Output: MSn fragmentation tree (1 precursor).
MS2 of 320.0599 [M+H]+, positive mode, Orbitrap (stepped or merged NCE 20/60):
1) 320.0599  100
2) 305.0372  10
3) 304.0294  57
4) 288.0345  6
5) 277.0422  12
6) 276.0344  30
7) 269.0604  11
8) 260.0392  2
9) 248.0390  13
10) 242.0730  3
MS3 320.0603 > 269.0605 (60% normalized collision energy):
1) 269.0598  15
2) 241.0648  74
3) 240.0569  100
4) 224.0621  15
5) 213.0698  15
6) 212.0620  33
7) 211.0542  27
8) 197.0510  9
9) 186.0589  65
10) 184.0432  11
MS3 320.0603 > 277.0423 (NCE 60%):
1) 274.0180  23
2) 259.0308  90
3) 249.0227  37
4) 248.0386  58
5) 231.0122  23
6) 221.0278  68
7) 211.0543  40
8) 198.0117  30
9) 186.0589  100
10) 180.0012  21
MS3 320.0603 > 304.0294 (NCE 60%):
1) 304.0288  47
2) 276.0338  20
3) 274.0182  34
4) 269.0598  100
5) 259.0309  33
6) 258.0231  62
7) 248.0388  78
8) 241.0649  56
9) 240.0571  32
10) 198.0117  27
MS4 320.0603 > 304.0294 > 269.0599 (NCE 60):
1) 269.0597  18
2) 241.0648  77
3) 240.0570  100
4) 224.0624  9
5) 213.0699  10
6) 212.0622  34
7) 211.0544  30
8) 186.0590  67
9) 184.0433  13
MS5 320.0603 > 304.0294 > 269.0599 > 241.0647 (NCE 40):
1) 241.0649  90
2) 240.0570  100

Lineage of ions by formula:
C15H12ClFN3O2+ -(CH4Cl)-> C14H8FN3O2+
C15H12ClFN3O2+ -(CH4)-> C14H8ClFN3O2+ -(Cl)-> C14H8FN3O2+ -(CO)-> C13H8FN3O+
FORMULA: C15H11ClFN3O2
CLASS: Diazanaphthalenes / Benzodiazines
SMILES: COc1cc2ncnc(Nc3ccc(F)c(Cl)c3)c2cc1O
